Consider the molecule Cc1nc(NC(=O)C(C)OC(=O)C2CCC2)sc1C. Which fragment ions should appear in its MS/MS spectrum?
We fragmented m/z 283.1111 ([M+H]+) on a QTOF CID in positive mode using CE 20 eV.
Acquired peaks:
strong (>30%): 155.064 [C7H11N2S+] 201.070 [C8H13N2O2S+] 283.111 [C13H19N2O3S+]
medium (5-30%): 83.050 [C5H7O+] 129.049 [C5H9N2S+] 183.060 [C8H11N2OS+] 211.091 [C10H15N2OS+] 265.101 [C13H17N2O2S+]
weak (<5%): 193.080
